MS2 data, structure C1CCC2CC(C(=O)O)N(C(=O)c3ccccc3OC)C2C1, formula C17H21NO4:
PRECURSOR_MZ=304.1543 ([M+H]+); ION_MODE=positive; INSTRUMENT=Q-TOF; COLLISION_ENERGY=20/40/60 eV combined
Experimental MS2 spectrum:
[77.0388,19] [C6H5+]
[79.0544,2] [C6H7+]
[92.0263,7] [C6H4O+]
[135.0450,100] [C8H7O2+]
[304.1547,5] [C17H22NO4+]
CCS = 166.6
